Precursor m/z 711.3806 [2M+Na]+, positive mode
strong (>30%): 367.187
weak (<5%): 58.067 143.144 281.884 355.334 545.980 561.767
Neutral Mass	344.1961
Formula	C17H24N6O2
Groups	amide, piperazine, pyrazole, pyrimidine
Smiles	CCOc1cc(C)nc(N2CCN(C(=O)C(C)n3cccn3)CC2)n1
Instrument	Bruker timsTOF Pro 2
Collision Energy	60 eV
Ccs	264.2
